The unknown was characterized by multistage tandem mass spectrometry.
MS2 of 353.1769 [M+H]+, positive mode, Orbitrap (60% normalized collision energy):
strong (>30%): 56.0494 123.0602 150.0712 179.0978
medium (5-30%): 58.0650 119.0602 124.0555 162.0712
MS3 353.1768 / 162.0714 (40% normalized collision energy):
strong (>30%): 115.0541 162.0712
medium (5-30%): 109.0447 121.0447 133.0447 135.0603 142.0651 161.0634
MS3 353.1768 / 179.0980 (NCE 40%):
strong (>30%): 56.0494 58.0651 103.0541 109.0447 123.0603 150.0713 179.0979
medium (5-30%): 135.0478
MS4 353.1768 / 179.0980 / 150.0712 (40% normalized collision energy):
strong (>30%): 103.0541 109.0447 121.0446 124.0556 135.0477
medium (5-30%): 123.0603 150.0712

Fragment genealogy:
C20H22FN4O+, minus C10H13N3O gives C10H9FN+
C20H22FN4O+, minus C10H10N2O gives C10H12FN2+, minus CH3N gives C9H9FN+
FORMULA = C20H21FN4O
SMILES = CC(C(=O)N1CCNC(c2cccc(F)c2)C1)n1cnc2ccccc21
